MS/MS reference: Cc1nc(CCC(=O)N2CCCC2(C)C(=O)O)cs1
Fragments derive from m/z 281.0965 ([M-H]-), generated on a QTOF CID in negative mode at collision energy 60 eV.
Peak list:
**Intense, over 30%** 82.997 [C4H3S-], 128.072 [C6H10NO2-]
**Moderate, 5 to 30%** 111.016 [C5H5NS-]
**Faint, up to 5%** 73.011, 82.068 [C5H8N-], 111.013, 113.010 [C4H3NO3-], 123.013, 196.079 [C10H14NOS-]
Ion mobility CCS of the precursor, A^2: 168.0
